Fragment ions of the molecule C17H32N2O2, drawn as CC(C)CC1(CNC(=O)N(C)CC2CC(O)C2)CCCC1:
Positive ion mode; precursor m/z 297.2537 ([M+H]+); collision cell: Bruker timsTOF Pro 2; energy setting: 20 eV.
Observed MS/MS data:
M/Z        I(rel) (%) Ion
98.0972    12         C6H12N+
116.1080   100        C6H14NO+
279.2436   7          C17H31N2O+
297.2541   48         C17H33N2O2+
